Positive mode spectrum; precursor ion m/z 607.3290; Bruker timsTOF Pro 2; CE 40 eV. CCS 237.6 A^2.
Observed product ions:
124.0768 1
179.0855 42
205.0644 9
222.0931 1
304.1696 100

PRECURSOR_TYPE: [2M+H]+
MolecularFormula: C13H25N3O3S
Functional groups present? sulfonamide, urea, piperidine
Structure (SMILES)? CC1CCC(NC(=O)N2CCC(CS(N)(=O)=O)CC2)C1
